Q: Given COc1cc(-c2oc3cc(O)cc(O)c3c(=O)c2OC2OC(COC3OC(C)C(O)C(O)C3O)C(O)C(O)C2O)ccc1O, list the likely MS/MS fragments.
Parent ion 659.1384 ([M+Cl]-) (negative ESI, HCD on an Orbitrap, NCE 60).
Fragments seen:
299.0196 [999]
300.0275 [859]
315.0512 [762]
314.0433 [671]
271.0246 [399]
243.0295 [210]
285.0403 [153]
255.0299 [106]
272.0331 [78]
257.0455 [69]
286.0478 [61]
287.0561 [55]
151.0029 [30]
259.0600 [25]
299.9875 [25]
244.0375 [25]
